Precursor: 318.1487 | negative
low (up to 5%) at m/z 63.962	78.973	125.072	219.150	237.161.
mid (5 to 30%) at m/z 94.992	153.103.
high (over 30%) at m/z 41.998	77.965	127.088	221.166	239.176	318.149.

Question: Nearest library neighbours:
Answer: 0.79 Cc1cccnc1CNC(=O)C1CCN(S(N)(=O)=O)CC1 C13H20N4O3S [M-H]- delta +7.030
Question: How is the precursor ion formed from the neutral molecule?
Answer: [M-H]-
Question: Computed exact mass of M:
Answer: 319.1566
Question: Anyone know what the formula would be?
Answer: C13H25N3O4S
Question: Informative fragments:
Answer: 41.998 = cyanate
Question: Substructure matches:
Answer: amide, alcohol, sulfonamide, piperidine
Question: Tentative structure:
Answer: C1CC(NC(=O)C2CCN(S(N)(=O)=O)CC2)CCC1CO
Question: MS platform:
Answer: Orbitrap ID-X, MSn scans merged into one pseudo-MS2
Question: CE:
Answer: stepped or merged NCE 20/40/45/60
